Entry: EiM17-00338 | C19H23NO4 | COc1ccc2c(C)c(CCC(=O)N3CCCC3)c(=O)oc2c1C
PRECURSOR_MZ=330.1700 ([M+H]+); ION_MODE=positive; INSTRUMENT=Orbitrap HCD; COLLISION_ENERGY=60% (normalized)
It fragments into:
158.0722: 2; 189.0907: 5; 217.0858: 100; 231.1015: 9
